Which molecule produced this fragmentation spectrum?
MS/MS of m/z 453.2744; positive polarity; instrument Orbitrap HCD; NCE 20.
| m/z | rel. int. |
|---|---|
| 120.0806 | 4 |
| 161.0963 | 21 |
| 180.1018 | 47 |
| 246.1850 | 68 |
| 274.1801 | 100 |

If [M+H]+ is correct, the neutral compound is 453.2744 - 1.0073 = 452.2671 Da.
The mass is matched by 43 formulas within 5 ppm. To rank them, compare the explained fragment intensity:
C27H36N2O4 -0.8 ppm, 100%
C22H37ClN6O2 +1.0 ppm, 100%
C21H37N6O3P +1.4 ppm, 100%
Tied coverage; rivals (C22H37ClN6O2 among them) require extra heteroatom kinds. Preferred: C27H36N2O4, -0.8 ppm, RDBE 11.
Explained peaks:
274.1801 C17H24NO2+, loss of C10H13NO2
246.1850 C16H24NO+, loss of C11H13NO3
180.1018 C10H14NO2+, loss of C17H23NO2
161.0963 C11H13O+, loss of C16H24N2O3
120.0806 C8H10N+, loss of C19H27NO4; phenylalanine immonium
What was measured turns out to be CC(C)(C)c1ccc(C(=O)NC(CC(C)C)C(=O)NC(Cc2ccccc2)C(=O)OC)cc1, i.e. C27H36N2O4.
